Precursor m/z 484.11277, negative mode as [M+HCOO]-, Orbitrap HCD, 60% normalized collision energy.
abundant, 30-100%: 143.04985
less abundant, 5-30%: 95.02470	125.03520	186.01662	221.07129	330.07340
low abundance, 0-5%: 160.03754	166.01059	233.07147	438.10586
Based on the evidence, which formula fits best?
C23H16F3N3O3
Structural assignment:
O=C(Nc1cccc(C(F)(F)F)c1)c1cccc2cc(Oc3cc(CO)ncn3)ccc12
